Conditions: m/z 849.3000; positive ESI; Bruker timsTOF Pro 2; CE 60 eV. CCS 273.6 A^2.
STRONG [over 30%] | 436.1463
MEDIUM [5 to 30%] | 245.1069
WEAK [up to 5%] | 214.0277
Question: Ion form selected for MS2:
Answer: [2M+Na]+
Question: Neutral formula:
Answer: C22H21F2N3O3
Question: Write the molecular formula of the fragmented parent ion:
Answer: C44H42F4N6NaO6+
Question: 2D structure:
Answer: COc1ccc(F)c2[nH]c(C(=O)N3CCCN(C(=O)c4cccc(F)c4)CC3)cc12
Question: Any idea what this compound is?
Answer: 7-fluoro-2-[4-(3-fluorobenzoyl)-1,4-diazepane-1-carbonyl]-4-methoxy-1H-indole
